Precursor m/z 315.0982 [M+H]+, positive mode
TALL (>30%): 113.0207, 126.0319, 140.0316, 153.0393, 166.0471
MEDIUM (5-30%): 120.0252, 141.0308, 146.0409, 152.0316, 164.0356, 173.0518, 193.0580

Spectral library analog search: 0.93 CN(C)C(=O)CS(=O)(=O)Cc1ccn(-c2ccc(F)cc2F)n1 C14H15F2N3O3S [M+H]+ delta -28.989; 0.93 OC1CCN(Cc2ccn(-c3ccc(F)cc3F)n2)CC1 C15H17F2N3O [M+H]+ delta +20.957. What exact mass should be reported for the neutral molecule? 314.0901. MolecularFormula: C14H16F2N2O2S. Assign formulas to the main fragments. 193.0580 C10H7F2N2+, 113.0207 C6H3F2+. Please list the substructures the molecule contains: sulfone, benzene ring, pyrazole, aryl fluoride. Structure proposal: CC(C)CS(=O)(=O)Cc1ccn(-c2ccc(F)cc2F)n1. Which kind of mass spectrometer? Bruker timsTOF Pro 2. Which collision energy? 60 eV. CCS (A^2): 168.9.
